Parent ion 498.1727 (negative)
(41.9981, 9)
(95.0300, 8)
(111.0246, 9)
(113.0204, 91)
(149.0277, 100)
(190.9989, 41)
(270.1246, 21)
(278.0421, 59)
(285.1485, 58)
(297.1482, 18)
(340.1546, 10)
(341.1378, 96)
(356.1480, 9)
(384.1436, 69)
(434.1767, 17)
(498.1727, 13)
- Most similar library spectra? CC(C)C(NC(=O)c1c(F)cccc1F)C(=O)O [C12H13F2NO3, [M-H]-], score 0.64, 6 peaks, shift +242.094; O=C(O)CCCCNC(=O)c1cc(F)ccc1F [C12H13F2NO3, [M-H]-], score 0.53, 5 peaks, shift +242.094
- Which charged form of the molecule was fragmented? [M-H]-
- Elemental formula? C27H27F2NO6
- Write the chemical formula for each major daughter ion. 384.1436 C21H22NO6-; 341.1378 C20H21O5-; 285.1485 C18H21O3-; 149.0277 C8H4FNO-; 113.0204 C6H3F2-
- Write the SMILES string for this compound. CCOCc1cc(OC)c(-c2ccc(CC(NC(=O)c3c(F)cccc3F)C(=O)O)cc2)c(OC)c1
- Name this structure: Firategrast
- Which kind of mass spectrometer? Orbitrap ID-X
- Collision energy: 30% (normalized)
